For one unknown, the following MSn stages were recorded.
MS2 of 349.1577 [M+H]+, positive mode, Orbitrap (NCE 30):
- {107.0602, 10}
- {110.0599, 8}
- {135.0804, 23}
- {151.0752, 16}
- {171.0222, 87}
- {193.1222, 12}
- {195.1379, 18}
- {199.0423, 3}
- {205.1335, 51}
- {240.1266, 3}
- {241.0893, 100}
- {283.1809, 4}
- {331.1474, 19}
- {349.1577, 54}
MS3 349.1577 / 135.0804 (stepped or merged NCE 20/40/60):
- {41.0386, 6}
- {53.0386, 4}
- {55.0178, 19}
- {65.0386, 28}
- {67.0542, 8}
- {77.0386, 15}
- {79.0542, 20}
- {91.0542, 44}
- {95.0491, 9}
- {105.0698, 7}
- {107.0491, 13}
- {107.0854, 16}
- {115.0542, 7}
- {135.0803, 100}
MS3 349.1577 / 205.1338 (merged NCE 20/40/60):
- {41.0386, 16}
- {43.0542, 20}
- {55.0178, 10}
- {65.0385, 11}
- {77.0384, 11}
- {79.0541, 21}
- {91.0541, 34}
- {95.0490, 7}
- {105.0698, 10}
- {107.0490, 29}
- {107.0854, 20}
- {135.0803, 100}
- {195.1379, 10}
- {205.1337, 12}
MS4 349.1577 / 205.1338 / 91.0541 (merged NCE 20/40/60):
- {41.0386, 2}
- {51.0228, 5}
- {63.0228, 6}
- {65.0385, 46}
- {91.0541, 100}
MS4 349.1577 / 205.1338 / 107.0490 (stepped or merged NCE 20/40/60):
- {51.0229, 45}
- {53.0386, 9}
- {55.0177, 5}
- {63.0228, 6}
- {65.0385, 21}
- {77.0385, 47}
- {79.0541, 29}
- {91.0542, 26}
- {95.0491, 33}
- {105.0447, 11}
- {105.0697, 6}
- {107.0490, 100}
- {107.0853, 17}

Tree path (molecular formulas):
C18H25N2O3S+, minus C9H14N2O2S gives C9H11O+
Which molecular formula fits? C18H24N2O3S
Candidate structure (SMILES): C(NS(=O)(=O)c1ccc(OCCC)c(C(C)C)c1)c1ccccn1
